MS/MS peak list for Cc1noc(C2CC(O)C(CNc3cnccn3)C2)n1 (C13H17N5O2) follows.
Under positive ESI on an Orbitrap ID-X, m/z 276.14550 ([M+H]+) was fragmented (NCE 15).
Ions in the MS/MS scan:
276.14551 [1000] <C13H18N5O2+>; 258.13477 [425] <C13H16N5O+>; 163.08652 [165] <C9H11N2O+>; 108.05550 [109] <C5H6N3+>; 96.05549 [91] <C4H6N3+>
